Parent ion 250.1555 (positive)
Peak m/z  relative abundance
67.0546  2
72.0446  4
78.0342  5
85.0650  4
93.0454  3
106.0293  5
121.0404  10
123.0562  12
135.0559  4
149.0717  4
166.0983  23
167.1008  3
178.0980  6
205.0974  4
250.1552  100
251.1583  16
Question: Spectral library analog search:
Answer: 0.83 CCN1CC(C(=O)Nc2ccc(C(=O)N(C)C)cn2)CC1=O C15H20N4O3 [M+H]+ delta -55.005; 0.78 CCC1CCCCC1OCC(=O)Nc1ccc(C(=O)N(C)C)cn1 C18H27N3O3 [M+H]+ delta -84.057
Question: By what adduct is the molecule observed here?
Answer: [M+H]+
Question: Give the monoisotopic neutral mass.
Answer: 249.1477
Question: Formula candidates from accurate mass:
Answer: C13H19N3O2 (+2.0 ppm), C11H24NO3P (-4.6 ppm), C12H24ClNO2 (-5.4 ppm); 5 CHNOPSFCl formulas within 10 ppm
Question: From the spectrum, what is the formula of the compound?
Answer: C13H19N3O2
Question: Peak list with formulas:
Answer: 205.0974 C11H13N2O2+; 178.0980 C9H12N3O+; 166.0983 C8H12N3O+; 123.0562 C6H7N2O+; 121.0404 C6H5N2O+; 106.0293 C6H4NO+; 78.0342 C5H4N+; 72.0446 C3H6NO+
Question: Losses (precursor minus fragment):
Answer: C2H7N (dimethylamine or ethylamine) to 205.0974
Question: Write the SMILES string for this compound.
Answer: CN(C)C(=O)c1ccc(NCC2CCCO2)nc1
Question: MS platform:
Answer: Bruker timsTOF Pro 2
Question: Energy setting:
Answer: stepped 20/40/60 eV
Question: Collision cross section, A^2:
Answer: 160.2
